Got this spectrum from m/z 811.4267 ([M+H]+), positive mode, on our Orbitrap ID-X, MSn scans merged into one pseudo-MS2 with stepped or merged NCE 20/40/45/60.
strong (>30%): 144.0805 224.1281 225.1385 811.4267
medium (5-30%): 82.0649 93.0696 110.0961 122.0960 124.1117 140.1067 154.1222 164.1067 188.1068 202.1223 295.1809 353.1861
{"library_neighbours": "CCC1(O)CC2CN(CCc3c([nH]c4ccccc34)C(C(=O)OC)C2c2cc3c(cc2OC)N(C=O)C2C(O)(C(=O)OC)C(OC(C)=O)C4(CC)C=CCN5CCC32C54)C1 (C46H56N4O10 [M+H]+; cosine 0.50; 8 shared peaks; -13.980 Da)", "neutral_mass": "810.4204", "formula": "C46H58N4O9", "class": "Alkaloids and derivatives > Vinca alkaloids", "smiles": "CCC1(O)CC2CN(CCc3c([nH]c4ccccc34)C(C(=O)OC)(c3cc4c(cc3OC)N(C)C3C(O)(C(=O)OC)C(OC(C)=O)C5(CC)C=CCN6CCC43C65)C2)C1", "name": "vinblastine"}
